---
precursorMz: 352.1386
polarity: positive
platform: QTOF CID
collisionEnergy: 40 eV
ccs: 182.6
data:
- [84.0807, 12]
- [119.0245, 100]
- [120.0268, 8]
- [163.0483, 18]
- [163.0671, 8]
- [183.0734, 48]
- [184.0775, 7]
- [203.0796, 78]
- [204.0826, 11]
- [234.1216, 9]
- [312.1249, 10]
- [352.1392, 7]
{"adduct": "[M+H]+", "candidate_formulas": "C16H16F3N5O (+1.8 ppm), C15H27Cl2N3S (+3.0 ppm), C19H15F2N5 (+5.0 ppm), C12H22ClF4N3O2 (-6.7 ppm), C13H26ClF3NO2P (-8.1 ppm); 66 CHNOPSFCl formulas within 10 ppm", "formula": "C16H16F3N5O", "fragments": "312.1249 C16H15FN5O+; 234.1216 C10H15F3N3+; 203.0796 C9H10F3N2+; 183.0734 C9H9F2N2+; 163.0671 C9H8FN2+; 163.0483 C6H6F3N2+; 119.0245 C6H3N2O+; 84.0807 C5H10N+", "smiles": "CN(CC1CCc2nc(C(F)(F)F)cn2C1)C(=O)c1c[nH]c(C#N)c1"}
